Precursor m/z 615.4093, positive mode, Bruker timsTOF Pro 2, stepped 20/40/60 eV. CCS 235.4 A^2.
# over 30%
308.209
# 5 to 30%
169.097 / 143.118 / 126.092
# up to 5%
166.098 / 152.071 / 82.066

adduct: [2M+H]+
formula: C15H25N5O2
fragments: 308.209 C15H26N5O2+, 169.097 C8H13N2O2+, 143.118 C7H15N2O+, 126.092 C7H12NO+
groups: amide, urea, piperidine, pyrazole
smiles: Cc1[nH]ncc1CCCNC(=O)N1CCC(CC(N)=O)CC1
